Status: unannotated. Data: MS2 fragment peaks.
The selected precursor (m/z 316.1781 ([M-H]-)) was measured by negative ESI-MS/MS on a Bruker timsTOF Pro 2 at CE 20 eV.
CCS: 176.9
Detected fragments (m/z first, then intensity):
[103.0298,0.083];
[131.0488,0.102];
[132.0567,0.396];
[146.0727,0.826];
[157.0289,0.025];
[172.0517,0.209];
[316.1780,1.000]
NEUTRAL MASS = 317.1852
PRECURSOR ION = C16H22N5O2-
FRAGMENTS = 172.0517 C9H6N3O-; 146.0727 C8H8N3-; 132.0567 C7H6N3-; 103.0298 C6H3N2-
FORMULA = C16H23N5O2
RDBE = 8
GROUPS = amide, aniline nitrogen, nitrile, pyridine
SMILES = CC(C)C(NC(=O)CN(C)c1ccc(C#N)cn1)C(=O)N(C)C
